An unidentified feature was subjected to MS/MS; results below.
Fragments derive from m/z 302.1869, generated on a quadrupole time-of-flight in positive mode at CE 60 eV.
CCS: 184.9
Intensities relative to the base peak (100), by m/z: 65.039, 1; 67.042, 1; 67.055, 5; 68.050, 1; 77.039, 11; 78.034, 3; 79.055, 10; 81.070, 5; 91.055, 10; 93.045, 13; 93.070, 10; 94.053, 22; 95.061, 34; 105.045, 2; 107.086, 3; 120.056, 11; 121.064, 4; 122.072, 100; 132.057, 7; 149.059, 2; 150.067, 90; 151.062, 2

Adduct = [M+H]+
Formula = C17H23N3O2
Smiles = O=C1CN(C(=O)CCCC2CCCCC2)c2ccncc2N1
